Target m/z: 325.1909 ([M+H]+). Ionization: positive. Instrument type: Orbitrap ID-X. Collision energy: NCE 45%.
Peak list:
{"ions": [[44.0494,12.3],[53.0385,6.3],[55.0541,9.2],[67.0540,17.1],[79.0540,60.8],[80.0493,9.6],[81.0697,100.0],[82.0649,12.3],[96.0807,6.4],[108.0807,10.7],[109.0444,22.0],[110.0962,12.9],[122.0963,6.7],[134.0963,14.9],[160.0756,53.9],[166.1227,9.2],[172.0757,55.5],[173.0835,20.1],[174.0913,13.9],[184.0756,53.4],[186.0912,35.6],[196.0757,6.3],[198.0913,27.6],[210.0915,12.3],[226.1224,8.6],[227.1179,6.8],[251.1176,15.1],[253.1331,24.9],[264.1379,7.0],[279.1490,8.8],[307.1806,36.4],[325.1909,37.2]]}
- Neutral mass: 324.1838
- Precursor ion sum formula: C20H25N2O2+
- Fragment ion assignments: 184.0756 C12H10NO+; 172.0757 C11H10NO+; 160.0756 C10H10NO+; 81.0697 C6H9+; 79.0540 C6H7+
- Give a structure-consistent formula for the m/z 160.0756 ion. C10H10NO+
- Which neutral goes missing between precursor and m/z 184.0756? C8H15NO
- What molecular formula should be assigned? C20H24N2O2
- Degree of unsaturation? 10
- Is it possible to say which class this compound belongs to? Cinchona alkaloids
- NP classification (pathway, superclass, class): Alkaloids > Tryptophan alkaloids
- Which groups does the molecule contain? alcohol, methoxy, tertiary amine, benzene ring, pyridine, piperidine
- SMILES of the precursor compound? C=CC1CN2CCC1CC2C(O)c1ccnc2ccc(OC)cc12
- Most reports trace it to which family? Rubiaceae
